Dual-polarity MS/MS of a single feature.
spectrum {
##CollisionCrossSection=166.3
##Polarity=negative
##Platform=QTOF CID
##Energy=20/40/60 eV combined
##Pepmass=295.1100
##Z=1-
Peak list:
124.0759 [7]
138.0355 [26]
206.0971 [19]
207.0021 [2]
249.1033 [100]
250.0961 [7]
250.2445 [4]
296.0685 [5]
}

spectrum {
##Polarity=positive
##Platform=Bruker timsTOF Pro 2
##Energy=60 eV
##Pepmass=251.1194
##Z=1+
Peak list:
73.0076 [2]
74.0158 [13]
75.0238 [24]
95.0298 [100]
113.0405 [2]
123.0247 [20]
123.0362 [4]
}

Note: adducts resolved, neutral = 250.1118 from 295.1100 as [M+HCOO]-; 250.1121 from 251.1194 as [M+H]+.
{"formula": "C13H15FN2O2", "fragments": "from the [M+H]+ precursor, 123.0247 C7H4FO+, 95.0298 C6H4F+", "smiles": "CC1CN(C(=O)c2ccc(F)cc2)CC1C(N)=O", "name": "(3S,4S)-1-(4-fluorobenzoyl)-4-methylpyrrolidine-3-carboxamide"}
